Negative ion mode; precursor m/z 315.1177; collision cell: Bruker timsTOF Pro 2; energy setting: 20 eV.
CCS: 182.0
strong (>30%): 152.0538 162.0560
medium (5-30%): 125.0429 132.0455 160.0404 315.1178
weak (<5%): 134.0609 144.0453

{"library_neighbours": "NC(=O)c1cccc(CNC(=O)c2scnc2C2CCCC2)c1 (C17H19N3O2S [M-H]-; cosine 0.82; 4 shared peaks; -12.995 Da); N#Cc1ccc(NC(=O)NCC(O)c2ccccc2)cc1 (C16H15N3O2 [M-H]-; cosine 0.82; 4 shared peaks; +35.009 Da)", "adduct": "[M-H]-", "neutral_mass": "316.1245", "formula": "C17H20N2O2S", "groups": "amide, alcohol, benzene ring, thiazole", "smiles": "O=C(NCc1cccc(CO)c1)c1scnc1C1CCCC1"}
